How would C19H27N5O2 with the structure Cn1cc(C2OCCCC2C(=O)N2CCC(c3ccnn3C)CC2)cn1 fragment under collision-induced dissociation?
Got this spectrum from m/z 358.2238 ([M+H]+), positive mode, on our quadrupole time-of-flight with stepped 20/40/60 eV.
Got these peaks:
strong (>30%): 95.061 192.114 358.225
medium (5-30%): 121.077 147.093 149.108 164.083 165.071 166.134 193.104 276.171
weak (<5%): 94.065 108.081 109.078 133.077 135.092 164.119 258.172 340.214
